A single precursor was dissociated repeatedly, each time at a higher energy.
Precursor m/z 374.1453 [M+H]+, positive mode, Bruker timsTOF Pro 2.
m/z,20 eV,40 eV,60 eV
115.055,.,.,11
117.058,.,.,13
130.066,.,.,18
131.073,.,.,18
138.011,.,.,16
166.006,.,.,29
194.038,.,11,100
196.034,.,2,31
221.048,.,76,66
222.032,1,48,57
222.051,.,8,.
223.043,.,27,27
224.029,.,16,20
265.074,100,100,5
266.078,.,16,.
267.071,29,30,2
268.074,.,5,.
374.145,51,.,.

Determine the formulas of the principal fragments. 265.074 C13H14ClN2O2+; 222.032 C11H9ClNO2+; 131.073 C9H9N+; 117.058 C8H7N+. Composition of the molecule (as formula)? C17H22ClF2N3O2. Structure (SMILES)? CCN(CCNC(=O)c1cc(N2CCCC2=O)ccc1Cl)CC(F)F.
